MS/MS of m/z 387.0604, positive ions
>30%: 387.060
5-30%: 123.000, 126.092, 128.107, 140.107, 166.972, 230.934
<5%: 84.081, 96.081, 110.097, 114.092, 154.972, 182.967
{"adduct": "[M+H]+", "neutral_mass": "386.0526", "candidate_formulas": "C12H20FN2O5PS2 (-1.0 ppm), C16H19ClN2O3S2 (+1.5 ppm), C12H19Cl2F3O6 (+5.3 ppm), C11H17Cl2FN6O2S (+9.4 ppm); 226 CHNOPSFCl formulas within 10 ppm", "formula": "C16H19ClN2O3S2", "smiles": "O=S(=O)(NCC1CN(C2CC2)CCO1)c1cc2cc(Cl)ccc2s1", "name": "5-chloro-N-[(4-cyclopropylmorpholin-2-yl)methyl]-1-benzothiophene-2-sulfonamide", "instrument": "Bruker timsTOF Pro 2", "collision_energy": "stepped 20/40/60 eV", "ccs": "195.2"}
